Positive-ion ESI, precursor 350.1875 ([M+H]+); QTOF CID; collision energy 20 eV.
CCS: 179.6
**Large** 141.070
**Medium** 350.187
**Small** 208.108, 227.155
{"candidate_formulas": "C13H25ClFN7O (+2.6 ppm), C21H23N3O2 (+3.4 ppm), C15H28FN3O3S (-9.5 ppm); 37 CHNOPSFCl formulas within 10 ppm", "formula": "C21H23N3O2", "smiles": "Cc1cc(CC(=O)N2CCN(Cc3cccc4ccccc34)CC2)no1", "name": "2-(5-methyl-1,2-oxazol-3-yl)-1-{4-[(naphthalen-1-yl)methyl]piperazin-1-yl}ethan-1-one"}
